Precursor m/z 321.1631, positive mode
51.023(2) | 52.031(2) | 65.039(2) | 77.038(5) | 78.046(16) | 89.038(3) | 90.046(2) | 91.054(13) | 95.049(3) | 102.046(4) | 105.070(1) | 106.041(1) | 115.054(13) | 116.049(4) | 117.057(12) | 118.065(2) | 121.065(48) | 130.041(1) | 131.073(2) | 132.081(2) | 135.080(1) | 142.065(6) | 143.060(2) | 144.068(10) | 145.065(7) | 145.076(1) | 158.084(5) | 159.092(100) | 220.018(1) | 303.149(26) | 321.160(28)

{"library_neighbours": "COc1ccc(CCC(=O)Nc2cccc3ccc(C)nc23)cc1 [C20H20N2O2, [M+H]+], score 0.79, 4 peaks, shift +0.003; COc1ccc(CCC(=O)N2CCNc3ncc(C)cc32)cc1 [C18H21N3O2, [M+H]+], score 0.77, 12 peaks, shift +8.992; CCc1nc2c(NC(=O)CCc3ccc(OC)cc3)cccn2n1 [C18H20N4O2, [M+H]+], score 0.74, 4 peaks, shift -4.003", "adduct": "[M+H]+", "neutral_mass": "320.1558", "candidate_formulas": "C17H24N2O2S (-0.1 ppm), C12H24F4N2OS (+4.0 ppm), C10H21FN8OS (+4.7 ppm); 15 CHNOPSFCl formulas within 5 ppm", "formula": "C17H24N2O2S", "fragments": "77.038 C6H5+", "instrument": "Orbitrap ID-X, MSn scans merged into one pseudo-MS2", "collision_energy": "stepped or merged NCE 20/30/40/60"}
